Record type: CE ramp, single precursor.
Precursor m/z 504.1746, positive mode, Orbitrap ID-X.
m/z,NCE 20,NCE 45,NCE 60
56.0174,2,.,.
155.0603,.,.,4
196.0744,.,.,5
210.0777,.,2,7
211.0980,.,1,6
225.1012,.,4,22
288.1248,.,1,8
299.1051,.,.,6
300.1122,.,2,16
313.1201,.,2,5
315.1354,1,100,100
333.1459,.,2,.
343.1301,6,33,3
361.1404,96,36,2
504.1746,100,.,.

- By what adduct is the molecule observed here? [M+H]+
- From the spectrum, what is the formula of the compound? C26H20F3N7O
- Compound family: Anilides
- Record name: NVP-BHG712
- What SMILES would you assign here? Cc1ccc(C(=O)Nc2cccc(C(F)(F)F)c2)cc1Nc1nc(-c2cccnc2)nc2c1cnn2C
